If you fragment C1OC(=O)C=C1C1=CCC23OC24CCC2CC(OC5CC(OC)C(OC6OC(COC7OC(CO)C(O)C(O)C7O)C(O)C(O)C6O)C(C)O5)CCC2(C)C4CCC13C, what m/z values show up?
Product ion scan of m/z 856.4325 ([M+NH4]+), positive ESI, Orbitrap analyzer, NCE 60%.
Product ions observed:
**Dominant (over 30%)** 85.0281 [C4H5O2+] 69.0332 [C4H5O+] 95.0488 [C6H7O+] 97.0282 [C5H5O2+]
**Intermediate (5 to 30%)** 113.0595 [C6H9O2+] 67.0539 [C5H7+] 71.0488 [C4H7O+] 81.0332 [C5H5O+]
